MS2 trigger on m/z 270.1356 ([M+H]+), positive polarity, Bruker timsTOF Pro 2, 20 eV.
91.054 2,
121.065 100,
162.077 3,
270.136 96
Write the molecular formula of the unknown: C14H15N5O. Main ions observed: 121.065 C8H9O+. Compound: N-[(3-methoxyphenyl)methyl]-1-methyl-1H-pyrazolo[3,4-d]pyrimidin-4-amine. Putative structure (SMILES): O(C)c1cccc(CNc2ncnc3c2cnn3C)c1.
